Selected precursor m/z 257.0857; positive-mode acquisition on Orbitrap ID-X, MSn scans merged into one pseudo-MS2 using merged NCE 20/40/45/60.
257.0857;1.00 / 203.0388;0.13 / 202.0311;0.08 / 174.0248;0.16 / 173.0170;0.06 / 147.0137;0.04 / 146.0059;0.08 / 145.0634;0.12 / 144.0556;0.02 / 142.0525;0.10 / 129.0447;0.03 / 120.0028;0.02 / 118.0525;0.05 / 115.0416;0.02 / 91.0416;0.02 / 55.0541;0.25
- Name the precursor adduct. [M+H]+
- What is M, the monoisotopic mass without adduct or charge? 256.0783
- Formula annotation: C13H12N4S
- Assign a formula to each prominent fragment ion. 203.0388 C9H7N4S+, 202.0311 C9H6N4S+, 55.0541 C4H7+
- The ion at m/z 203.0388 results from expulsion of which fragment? C4H6
- Chemotaxonomic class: Organoheterocyclic compounds > Indoles and derivatives > Indoles
- Library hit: Rbin-1
- Structural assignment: C=C(C)CSc1nnc2c(n1)[nH]c1ccccc12
